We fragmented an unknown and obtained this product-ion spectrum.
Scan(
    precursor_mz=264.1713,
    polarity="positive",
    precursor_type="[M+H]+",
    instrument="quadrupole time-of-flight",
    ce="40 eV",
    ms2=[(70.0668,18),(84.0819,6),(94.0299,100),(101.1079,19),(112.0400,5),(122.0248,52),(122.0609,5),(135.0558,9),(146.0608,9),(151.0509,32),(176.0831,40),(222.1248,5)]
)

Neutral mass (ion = [M+H]+): 264.1713 - 1.0073 = 263.1640 Da.
At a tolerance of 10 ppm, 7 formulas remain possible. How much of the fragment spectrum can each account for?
C7H21N9S -0.1 ppm, 21%
C11H22FN3O3 -1.9 ppm, 42%
C14H21N3O2 +2.5 ppm, 94%
C9H22ClN7 +5.7 ppm, 77%
C7H18FN9O +8.3 ppm, 26%
Assigning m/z 122.0248 as C6H4NO2+ works for C14H21N3O2; the same peak has no subformula in C9H22ClN7.
Given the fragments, C14H21N3O2 is the most plausible formula (+2.5 ppm; RDBE 6).
Product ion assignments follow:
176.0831 C9H10N3O+, loss of C5H12O
151.0509 C7H7N2O2+, loss of C7H15N
146.0608 C9H8NO+, loss of C5H14N2O
135.0558 C7H7N2O+, loss of C7H15NO
122.0248 C6H4NO2+, loss of C8H18N2
101.1079 C5H13N2+, loss of C9H9NO2
94.0299 C5H4NO+, loss of C9H18N2O
84.0819 C5H10N+, loss of C9H12N2O2
70.0668 C4H8N+, loss of C10H14N2O2; pyrrolinium (proline/pyrrolidine immonium)
Everything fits CC(C)Oc1cccnc1C(=O)N(C)C1CCNC1, a C14H21N3O2 molecule.
